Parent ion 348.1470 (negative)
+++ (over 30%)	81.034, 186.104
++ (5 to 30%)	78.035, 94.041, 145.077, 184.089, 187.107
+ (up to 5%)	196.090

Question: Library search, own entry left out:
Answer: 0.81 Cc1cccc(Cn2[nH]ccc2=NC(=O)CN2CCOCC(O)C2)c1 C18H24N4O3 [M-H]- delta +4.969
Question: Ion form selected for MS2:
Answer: [M-H]-
Question: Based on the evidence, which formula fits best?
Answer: C19H19N5O2
Question: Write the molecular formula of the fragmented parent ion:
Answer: C19H18N5O2-
Question: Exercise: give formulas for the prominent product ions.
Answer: 186.104 C11H12N3-; 184.089 C11H10N3-; 94.041 C4H4N3-; 78.035 C5H4N-
Question: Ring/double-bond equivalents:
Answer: 13
Question: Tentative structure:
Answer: O=C(NCc1cccnc1)C(=O)Nc1ccnn1Cc1cccc(C)c1
Question: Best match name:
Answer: N-{1-[(3-methylphenyl)methyl]-1H-pyrazol-5-yl}-N'-[(pyridin-3-yl)methyl]ethanediamide
Question: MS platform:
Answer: Bruker timsTOF Pro 2
Question: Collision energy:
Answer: 40 eV
Question: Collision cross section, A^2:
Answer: 188.1
